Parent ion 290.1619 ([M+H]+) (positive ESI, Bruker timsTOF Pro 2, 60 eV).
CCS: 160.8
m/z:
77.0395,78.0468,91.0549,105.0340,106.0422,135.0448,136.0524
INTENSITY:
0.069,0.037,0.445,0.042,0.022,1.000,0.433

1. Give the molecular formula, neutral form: C14H19N5O2
2. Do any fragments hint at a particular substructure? 91.0549 = benzyl/tropylium, 77.0395 = phenyl
3. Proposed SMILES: COc1cccc(Cn2nnnc2N(C)C2CC2)c1OC
